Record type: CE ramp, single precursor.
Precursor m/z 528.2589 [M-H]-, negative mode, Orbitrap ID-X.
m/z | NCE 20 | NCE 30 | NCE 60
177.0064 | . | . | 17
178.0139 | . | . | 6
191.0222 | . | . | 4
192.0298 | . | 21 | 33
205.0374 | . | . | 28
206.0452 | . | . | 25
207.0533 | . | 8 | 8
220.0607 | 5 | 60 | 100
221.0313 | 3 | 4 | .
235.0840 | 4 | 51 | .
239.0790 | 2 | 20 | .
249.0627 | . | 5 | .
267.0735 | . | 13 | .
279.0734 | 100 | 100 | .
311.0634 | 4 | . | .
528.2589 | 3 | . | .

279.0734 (C13H13NO6-) is most intense at low collision energy but is overtaken by 220.0607 (C11H10NO4-) at high collision energy.
Anyone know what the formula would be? C29H39NO8. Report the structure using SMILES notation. COc1cc2c(c(O)c1OCC=C(C)CCC=C(C)CCC=C(C)C)CN(C(CCC(=O)O)C(=O)O)C2=O.
